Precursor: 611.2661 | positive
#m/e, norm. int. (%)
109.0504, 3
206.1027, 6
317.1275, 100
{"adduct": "[2M+Na]+", "neutral_mass": "294.1380", "formula": "C15H19FN2O3", "fragments": "317.1275 C15H19FN2NaO3+", "smiles": "CC(Oc1cccc(F)c1)C(=O)NCC(=O)N1CCCC1", "name": "2-(3-fluorophenoxy)-N-[2-oxo-2-(pyrrolidin-1-yl)ethyl]propanamide", "instrument": "Bruker timsTOF Pro 2", "collision_energy": "stepped 20/40/60 eV", "ccs": "242.0"}
